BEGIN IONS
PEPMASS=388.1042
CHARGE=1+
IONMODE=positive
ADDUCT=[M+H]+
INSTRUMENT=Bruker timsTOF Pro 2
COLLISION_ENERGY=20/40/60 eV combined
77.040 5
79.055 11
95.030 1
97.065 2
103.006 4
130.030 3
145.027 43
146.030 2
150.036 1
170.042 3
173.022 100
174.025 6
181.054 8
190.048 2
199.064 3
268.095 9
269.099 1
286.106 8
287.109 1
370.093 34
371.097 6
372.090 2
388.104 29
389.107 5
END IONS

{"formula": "C17H17ClF3N3O2", "smiles": "c1(C(F)(F)F)ccccc1C(=O)NC1CC(Cn2cc(Cl)cn2)CC1O", "name": "rac-N-[(1R,2R)-4-[(4-chloro-1H-pyrazol-1-yl)methyl]-2-hydroxycyclopentyl]-2-(trifluoromethyl)benzamide"}
